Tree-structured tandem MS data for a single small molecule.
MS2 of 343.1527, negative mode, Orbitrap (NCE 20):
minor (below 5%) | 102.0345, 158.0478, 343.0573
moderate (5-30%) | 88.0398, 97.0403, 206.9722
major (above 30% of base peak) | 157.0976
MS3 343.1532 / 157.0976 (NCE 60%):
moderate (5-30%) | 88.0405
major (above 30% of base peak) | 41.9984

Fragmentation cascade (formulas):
C16H19N6O3-, minus C9H6N4O gives C7H13N2O2-
Q: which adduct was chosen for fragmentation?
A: [M-H]-
Q: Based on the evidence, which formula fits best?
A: C16H20N6O3
Q: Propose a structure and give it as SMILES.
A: COCC(=O)N1CCN(C(=O)Cn2nnnc2-c2ccccc2)CC1
